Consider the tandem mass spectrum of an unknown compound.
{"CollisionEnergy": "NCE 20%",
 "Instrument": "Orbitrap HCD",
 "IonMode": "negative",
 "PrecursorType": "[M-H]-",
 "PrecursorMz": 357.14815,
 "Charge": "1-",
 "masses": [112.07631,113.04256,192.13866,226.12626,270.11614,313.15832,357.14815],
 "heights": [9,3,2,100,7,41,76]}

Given [M-H]-, one obtains M = 357.14815 + 1.0073 = 358.1554 Da.
At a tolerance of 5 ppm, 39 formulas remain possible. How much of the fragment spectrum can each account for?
C10H27N6O4PS +0.6 ppm, 75%
C14H28F2N2O2S2 -1.7 ppm, 99%
C16H26N2O5S -2.3 ppm, 100%
Note: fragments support C16H26N2O5S best. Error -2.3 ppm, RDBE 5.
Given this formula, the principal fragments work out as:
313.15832 C15H25N2O3S-, loss of carbon dioxide (CO2)
270.11614 C13H20NO3S-, loss of C3H5NO2
226.12626 C12H20NOS-, loss of C4H5NO4
112.07631 C6H10NO-, loss of C10H15NO4S
Substructure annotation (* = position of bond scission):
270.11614 *SCCCCC=C(NC(=O)C1CC1(C)C)C(=O)O
226.12626 *SCCCCC=C(*)NC(=O)C1CC1(C)C
112.07631 *NC(=O)C1CC1(C)C
What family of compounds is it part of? Amino acids, peptides, and analogues
Top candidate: Cilastatin, C16H26N2O5S, SMILES C(CCCCSCC(N)C(=O)O)=C(NC(=O)C1CC1(C)C)C(=O)O
